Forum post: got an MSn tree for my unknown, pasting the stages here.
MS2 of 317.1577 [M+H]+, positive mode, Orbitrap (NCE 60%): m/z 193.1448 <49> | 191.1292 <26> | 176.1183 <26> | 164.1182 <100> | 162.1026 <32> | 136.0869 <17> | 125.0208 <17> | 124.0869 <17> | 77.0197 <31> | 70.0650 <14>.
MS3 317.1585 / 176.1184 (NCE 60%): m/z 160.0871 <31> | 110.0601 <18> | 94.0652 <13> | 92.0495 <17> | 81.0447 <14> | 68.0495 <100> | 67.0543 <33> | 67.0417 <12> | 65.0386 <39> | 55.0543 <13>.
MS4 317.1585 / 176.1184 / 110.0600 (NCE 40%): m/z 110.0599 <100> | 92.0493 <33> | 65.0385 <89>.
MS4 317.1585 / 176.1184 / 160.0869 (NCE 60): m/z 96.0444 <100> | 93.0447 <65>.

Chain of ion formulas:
C14H20F3N4O+, minus C4H6F3NO gives C10H14N3+, minus CH4 gives C9H10N3+
{"formula": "C14H19F3N4O", "smiles": "O=C(CCC(F)(F)F)N1CCCC(c2n[nH]c(C3CC3)n2)C1"}
